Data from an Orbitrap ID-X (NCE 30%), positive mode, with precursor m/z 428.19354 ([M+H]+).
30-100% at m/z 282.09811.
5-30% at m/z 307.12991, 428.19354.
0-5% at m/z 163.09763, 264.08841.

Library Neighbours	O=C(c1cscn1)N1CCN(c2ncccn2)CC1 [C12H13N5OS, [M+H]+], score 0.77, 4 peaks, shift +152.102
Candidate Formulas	C22H21N9O (-1.5 ppm), C11H23F6N9O2 (-3.8 ppm), C14H28ClF2N9S (+4.1 ppm), C16H25F4N5O4 (+4.7 ppm), C16H31FN3O7P (-4.9 ppm); 62 CHNOPSFCl formulas within 5 ppm
Formula	C22H21N9O
Fragments	307.12991 C16H15N6O+
Rdbe	17
Name	N-PHENYL-6-{4-[4-(PYRIMIDIN-2-YL)PIPERAZINE-1-CARBONYL]-1H-IMIDAZOL-1-YL}PYRIMIDIN-4-AMINE
Smiles	O=C(c1cn(-c2cc(Nc3ccccc3)ncn2)cn1)N1CCN(c2ncccn2)CC1
